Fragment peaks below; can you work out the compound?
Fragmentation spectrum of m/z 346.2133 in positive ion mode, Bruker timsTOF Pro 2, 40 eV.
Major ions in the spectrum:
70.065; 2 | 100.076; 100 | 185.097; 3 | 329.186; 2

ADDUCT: [M+H]+
NEUTRAL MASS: 345.2052
PRECURSOR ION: C19H28N3O3+
FORMULA: C19H27N3O3
RDBE: 8
SMILES: NC1CC2(CCN(C(=O)CN3CCOCC3)CC2)Oc2ccccc21
NAME: 1-{4-amino-3,4-dihydrospiro[1-benzopyran-2,4'-piperidin]-1'-yl}-2-(morpholin-4-yl)ethan-1-one
